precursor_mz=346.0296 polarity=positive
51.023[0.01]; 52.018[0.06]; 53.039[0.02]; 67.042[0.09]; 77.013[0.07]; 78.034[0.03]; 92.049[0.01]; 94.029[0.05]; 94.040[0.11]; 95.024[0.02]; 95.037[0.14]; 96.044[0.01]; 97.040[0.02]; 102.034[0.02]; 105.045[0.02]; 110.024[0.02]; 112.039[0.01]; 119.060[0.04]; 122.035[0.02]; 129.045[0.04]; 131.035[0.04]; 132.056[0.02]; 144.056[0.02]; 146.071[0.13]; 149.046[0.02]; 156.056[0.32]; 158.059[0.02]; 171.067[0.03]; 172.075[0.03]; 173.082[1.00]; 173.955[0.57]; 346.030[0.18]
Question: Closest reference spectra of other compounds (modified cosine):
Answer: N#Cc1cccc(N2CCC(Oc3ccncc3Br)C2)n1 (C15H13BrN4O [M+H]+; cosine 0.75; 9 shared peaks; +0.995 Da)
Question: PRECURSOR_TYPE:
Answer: [M+H]+
Question: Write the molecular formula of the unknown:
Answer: C14H12BrN5O
Question: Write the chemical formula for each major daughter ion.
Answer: 173.955 C5H5BrNO+; 173.082 C9H9N4+; 156.056 C9H6N3+; 146.071 C8H8N3+; 95.037 C5H5NO+
Question: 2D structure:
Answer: N#Cc1nccnc1N1CCC(Oc2ccncc2Br)C1
Question: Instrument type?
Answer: Orbitrap ID-X, MSn scans merged into one pseudo-MS2
Question: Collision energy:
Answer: merged NCE 15/20/40/60
